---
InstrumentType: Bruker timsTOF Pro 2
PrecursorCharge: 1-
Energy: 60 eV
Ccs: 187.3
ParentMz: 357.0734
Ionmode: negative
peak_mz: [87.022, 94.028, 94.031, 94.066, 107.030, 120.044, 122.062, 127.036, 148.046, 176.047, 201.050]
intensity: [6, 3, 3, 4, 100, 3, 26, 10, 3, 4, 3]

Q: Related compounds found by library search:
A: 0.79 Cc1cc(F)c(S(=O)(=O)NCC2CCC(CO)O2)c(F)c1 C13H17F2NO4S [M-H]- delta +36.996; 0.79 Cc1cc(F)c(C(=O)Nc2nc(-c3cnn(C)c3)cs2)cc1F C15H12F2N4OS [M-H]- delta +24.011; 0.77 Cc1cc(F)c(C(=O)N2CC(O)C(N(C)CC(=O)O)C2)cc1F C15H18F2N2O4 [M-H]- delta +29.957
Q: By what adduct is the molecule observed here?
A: [M-H]-
Q: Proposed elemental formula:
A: C15H16F2N2O4S
Q: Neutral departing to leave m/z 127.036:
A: C8H10N2O4S
Q: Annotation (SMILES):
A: Cc1cc(F)c(C(=O)N2CC3(C2)C(C(N)=O)CCS3(=O)=O)c(F)c1
